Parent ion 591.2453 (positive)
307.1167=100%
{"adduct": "[2M+Na]+", "formula": "C15H16N4O2", "fragments": "307.1167 C15H16N4NaO2+", "instrument": "Bruker timsTOF Pro 2", "collision_energy": "40 eV", "ccs": "246.9"}
